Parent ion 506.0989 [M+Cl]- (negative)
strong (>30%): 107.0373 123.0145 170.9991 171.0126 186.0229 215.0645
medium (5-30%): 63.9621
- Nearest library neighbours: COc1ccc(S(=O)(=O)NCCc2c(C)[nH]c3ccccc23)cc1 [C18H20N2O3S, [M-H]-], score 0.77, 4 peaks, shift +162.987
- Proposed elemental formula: C23H25N3O4S2
- Formula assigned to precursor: C23H25ClN3O4S2-
- What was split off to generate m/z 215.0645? C11H14ClNO4S
- Structural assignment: c1cc(NC(=O)CCCNS(=O)(=O)c2ccc(OC)cc2)ccc1Sc1ccc(N)cc1
- Putative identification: BI-6C9
- Which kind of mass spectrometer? Orbitrap ID-X
- CE: NCE 60%
